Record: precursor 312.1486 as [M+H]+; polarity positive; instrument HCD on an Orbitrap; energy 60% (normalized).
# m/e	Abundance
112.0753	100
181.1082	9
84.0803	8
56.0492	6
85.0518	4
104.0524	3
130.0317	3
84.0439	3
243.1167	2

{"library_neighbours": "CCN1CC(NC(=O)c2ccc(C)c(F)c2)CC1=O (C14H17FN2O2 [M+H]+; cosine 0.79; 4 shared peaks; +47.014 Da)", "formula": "C13H21N5O2S", "smiles": "O=C(C1CN(CCn2nccn2)CCO1)N1CCSCC1"}
